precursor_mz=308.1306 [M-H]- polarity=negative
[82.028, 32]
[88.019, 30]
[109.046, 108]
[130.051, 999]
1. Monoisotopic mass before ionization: 309.1376
2. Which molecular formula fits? C16H20FNO4
3. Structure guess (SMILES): CC(CC(=O)N1CCOC(C(=O)O)C1)Cc1cccc(F)c1
4. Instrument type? Bruker timsTOF Pro 2
5. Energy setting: 60 eV
6. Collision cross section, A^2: 170.3
